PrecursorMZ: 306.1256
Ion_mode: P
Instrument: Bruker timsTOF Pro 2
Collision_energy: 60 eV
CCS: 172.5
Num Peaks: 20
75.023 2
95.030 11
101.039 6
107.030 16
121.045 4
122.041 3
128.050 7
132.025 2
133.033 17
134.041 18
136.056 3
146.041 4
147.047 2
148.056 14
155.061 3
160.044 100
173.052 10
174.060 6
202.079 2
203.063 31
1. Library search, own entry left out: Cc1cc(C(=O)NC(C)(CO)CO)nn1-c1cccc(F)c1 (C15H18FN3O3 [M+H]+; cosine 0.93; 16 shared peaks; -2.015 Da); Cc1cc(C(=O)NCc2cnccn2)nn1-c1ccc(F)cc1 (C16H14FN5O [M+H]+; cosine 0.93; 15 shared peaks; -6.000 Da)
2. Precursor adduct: [M+H]+
3. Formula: C15H16FN3O3
4. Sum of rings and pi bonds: 9
5. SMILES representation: COC(=O)C(C)NC(=O)c1cc(C)n(-c2cccc(F)c2)n1
